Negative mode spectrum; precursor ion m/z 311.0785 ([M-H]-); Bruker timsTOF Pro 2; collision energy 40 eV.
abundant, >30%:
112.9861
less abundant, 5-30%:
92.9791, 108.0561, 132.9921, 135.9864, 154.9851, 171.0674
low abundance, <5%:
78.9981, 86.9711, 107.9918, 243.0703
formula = C13H14F2N4OS
smiles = Cc1nc2n(n1)CC(NC(=O)c1ccsc1C(F)F)CC2
